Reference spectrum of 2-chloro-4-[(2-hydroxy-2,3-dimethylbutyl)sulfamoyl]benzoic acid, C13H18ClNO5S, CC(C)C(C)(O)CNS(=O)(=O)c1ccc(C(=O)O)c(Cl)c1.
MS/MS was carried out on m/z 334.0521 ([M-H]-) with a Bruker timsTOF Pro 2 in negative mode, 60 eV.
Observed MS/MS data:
75.024=0.09
77.964=0.35
91.018=0.06
111.000=0.65
126.997=0.08
138.985=0.32
153.997=1.00
CCS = 177.1
